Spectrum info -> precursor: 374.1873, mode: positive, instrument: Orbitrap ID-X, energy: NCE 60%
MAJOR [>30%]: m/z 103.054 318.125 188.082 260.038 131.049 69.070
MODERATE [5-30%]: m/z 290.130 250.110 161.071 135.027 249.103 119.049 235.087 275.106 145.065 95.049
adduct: [M+H]+
formula: C23H23N3O2
smiles: COc1ccc(-n2nc(-c3ccc4c(c3)CCC(C)(C)O4)cc2CC#N)cc1
